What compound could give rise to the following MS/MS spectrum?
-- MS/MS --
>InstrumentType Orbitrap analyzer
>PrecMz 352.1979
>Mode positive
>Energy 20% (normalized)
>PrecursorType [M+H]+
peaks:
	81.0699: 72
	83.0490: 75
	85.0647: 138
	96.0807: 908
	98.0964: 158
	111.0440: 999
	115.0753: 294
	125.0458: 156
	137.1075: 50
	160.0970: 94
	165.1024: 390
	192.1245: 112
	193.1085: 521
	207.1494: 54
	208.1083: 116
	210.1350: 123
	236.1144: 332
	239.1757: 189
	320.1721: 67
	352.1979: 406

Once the [M+H]+ adduct is accounted for, M = 352.1979 - 1.0073 = 351.1906 Da.
Exam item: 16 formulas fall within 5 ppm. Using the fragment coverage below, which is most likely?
C16H25N5O4 -0.1 ppm, 100%
C16H33NO3S2 +1.2 ppm, 61%
C10H26N9O3P +2.9 ppm, 76%
On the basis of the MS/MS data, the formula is C16H25N5O4 (-0.1 ppm; 7 rings and double bonds).
Observed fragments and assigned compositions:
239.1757 C13H23N2O2+, loss of C3H3N3O2
236.1144 C10H14N5O2+, loss of C6H12O2
193.1085 C9H13N4O+, loss of C7H13NO3
165.1024 C9H13N2O+, loss of C7H13N3O3
125.0458 C4H5N4O+, loss of C12H21NO3
115.0753 C6H11O2+, loss of C10H15N5O2
111.0440 C6H7O2+, loss of C10H19N5O2
98.0964 C6H12N+, loss of C10H14N4O4
96.0807 C6H10N+, loss of C10H16N4O4
Fragment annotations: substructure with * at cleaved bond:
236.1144 *C(=O)NC1CCN(C(=O)c2cn[nH]n2)C(C)C1
193.1085 *C1CCN(C(=O)c2cn[nH]n2)C(C)C1
125.0458 *CN(*)C(=O)c1cn[nH]n1
115.0753 *C1(OC)CCCOC1
Pretty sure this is COC1(C(=O)NC2CCN(C(=O)c3cn[nH]n3)C(C)C2)CCCOC1 - formula checks out as C16H25N5O4.
